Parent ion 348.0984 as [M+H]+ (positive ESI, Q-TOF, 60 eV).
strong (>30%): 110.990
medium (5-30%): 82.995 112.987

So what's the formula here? C17H15F2N3OS
For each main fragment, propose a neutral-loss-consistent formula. 110.990 C5H3OS+, 82.995 C4H3S+
Translate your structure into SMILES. N#Cc1cc(F)c(N2CCCN(C(=O)c3ccsc3)CC2)c(F)c1
